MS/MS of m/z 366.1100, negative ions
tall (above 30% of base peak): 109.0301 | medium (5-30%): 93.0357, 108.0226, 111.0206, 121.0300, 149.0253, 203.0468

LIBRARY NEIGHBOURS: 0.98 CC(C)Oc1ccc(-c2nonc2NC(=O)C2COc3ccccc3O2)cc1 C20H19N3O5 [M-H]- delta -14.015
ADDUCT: [M-H]-
NEUTRAL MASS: 367.1168
FORMULA: C19H17N3O5
PRECURSOR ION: C19H16N3O5-
SMILES: CCOc1ccc(-c2nonc2NC(=O)C2COc3ccccc3O2)cc1
NAME: N-[4-(4-ethoxyphenyl)-1,2,5-oxadiazol-3-yl]-2,3-dihydro-1,4-benzodioxine-2-carboxamide
INSTRUMENT: Bruker timsTOF Pro 2
COLLISION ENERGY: 40 eV
CCS: 189.7
